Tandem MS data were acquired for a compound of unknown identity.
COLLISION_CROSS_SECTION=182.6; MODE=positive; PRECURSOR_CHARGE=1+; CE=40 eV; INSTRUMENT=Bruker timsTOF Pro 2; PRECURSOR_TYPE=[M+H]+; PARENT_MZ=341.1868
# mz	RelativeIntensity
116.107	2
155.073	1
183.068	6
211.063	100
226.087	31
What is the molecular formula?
C20H24N2O3
Predicted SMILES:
COc1ccccc1Nc1ccccc1C(=O)N1CC(C)C(CO)C1
